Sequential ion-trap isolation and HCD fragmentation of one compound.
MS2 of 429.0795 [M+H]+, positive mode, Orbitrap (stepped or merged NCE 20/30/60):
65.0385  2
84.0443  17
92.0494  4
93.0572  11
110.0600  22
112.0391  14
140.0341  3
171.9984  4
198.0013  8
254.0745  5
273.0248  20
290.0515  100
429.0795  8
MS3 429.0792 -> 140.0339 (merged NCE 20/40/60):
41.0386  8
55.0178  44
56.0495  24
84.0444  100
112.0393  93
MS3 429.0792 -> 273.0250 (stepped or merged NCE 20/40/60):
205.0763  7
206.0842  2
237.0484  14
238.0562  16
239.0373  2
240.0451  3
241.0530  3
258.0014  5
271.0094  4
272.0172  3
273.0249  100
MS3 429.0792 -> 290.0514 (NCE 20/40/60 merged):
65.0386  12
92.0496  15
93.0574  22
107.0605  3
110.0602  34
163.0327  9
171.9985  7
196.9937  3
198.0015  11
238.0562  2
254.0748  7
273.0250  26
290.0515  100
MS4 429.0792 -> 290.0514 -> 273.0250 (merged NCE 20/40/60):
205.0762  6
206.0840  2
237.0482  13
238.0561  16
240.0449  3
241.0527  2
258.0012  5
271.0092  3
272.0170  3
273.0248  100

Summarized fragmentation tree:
C20H18ClN4O3S+ -(C14H12ClN3S)-> C6H6NO3+
C20H18ClN4O3S+ -(C6H8N2O3)-> C14H10ClN2S+
C20H18ClN4O3S+ -(C6H5NO3)-> C14H13ClN3S+ -(H3N)-> C14H10ClN2S+
Neutral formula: C20H17ClN4O3S
Q: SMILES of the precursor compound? Cc1c(Cl)ccc2sc(N(Cc3ccccn3)C(=O)CN3C(=O)CCC3=O)nc12
